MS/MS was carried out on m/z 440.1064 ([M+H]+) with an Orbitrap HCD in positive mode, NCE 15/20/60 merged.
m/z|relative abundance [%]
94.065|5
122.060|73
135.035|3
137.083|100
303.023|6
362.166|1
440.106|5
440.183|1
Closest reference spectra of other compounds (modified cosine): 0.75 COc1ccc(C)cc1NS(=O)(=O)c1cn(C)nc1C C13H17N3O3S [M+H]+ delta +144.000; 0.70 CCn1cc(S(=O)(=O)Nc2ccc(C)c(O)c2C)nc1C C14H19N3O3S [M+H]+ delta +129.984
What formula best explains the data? C22H18FN3O4S
Can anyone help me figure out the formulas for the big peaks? 303.023 C14H8FN2O3S+, 137.083 C8H11NO+, 135.035 C7H4FN2+, 122.060 C7H8NO+, 94.065 C6H8N+
Canonical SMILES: c1cc(OC)c(NS(=O)(=O)c2ccccc2-c2nc(-c3ccc(F)cc3)no2)cc1C
Identify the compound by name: 2-[3-(4-FLUOROPHENYL)-1,2,4-OXADIAZOL-5-YL]-N-(2-METHOXY-5-METHYLPHENYL)BENZENE-1-SULFONAMIDE
